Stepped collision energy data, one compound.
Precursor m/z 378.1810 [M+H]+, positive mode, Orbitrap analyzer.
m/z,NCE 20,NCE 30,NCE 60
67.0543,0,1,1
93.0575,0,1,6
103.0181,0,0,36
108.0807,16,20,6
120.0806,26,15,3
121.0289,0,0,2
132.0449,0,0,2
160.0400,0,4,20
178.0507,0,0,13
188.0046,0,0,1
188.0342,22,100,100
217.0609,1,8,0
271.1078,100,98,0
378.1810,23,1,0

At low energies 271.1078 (C15H15N2O3+) dominates the spectrum; 188.0342 (C10H6NO3+) does so at high energies.
1. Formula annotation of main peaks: 271.1078 C15H15N2O3+; 188.0342 C10H6NO3+; 160.0400 C9H6NO2+; 120.0806 C8H10N+; 108.0807 C7H10N+; 103.0181 C7H3O+
2. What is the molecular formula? C22H23N3O3
3. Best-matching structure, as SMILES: CN1C(=O)c2ccc(C(=O)N3CCC(N(C)c4ccccc4)CC3)cc2C1=O
